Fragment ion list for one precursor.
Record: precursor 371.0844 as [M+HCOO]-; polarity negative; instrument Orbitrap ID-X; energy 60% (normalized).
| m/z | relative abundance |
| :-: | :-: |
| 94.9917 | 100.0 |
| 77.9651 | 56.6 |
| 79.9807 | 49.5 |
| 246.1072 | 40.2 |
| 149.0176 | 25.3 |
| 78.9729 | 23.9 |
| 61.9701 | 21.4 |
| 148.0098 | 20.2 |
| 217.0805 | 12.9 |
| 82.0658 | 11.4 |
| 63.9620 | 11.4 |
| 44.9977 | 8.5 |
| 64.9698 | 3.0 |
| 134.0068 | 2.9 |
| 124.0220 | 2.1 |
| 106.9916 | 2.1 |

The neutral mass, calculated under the [M+HCOO]- assumption, is 371.0844 - 44.9982 = 326.0862 Da.
At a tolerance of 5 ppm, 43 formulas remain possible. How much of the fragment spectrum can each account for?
C10H16F2N4O4S +0.5 ppm, 100%
C15H19ClN2O2S +1.9 ppm, 100%
C14H19N2O3PS +2.4 ppm, 100%
C13H18N4O2S2 -2.8 ppm, 100%
C13H15FN4O3S +4.0 ppm, 100%
Candidate C13H18N4O2S2 preferred (-2.8 ppm, RDBE 7); candidates such as C10H16F2N4O4S achieve the same coverage only with more heteroatom kinds.
Explaining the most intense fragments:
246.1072 C13H16N3S-, loss of CH3NO4S
149.0176 C7H5N2S-, loss of C7H14N2O4S
94.9917 H3N2O2S-, loss of C14H16N2O2S
79.9807 H2NO2S-, loss of C14H17N3O2S
78.9729 HNO2S-, loss of C14H18N3O2S
77.9651 NO2S-, loss of C14H19N3O2S
61.9701 NOS-, loss of C14H19N3O3S
Substructure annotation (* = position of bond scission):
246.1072 *NCC1CCCN(c2nc3ccccc3s2)C1
149.0176 *N(*)c1nc2ccccc2s1
94.9917 *NS(N)(=O)=O
79.9807 *S(N)(=O)=O
Solution: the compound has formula C13H18N4O2S2 and SMILES NS(=O)(=O)NCC1CCCN(c2nc3ccccc3s2)C1.
